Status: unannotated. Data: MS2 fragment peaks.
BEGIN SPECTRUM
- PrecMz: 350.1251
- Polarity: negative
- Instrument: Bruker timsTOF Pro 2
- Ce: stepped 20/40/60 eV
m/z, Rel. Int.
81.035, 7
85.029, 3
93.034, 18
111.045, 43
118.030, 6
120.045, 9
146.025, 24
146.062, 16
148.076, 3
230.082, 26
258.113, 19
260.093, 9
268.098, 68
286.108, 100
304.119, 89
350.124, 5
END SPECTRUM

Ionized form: [M+HCOO]-
NEUTRAL_LOSSES: CH2O2 (formic acid from the adduct) to 304.119
Neutral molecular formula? C16H19NO5
Assigned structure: O=C(NC1CCOc2ccccc21)C1=CC(O)C(O)C(O)C1
